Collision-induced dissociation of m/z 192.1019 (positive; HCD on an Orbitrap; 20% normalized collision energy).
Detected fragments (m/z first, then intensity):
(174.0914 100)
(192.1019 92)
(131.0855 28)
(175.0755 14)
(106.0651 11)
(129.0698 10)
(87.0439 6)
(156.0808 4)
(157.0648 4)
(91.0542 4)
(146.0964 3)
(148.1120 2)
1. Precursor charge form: [M+H]+
2. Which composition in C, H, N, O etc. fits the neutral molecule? C11H13NO2
3. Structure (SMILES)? O=C(O)C1CCNC1c1ccccc1
4. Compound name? 2-phenylpyrrolidine-3-carboxylic acid
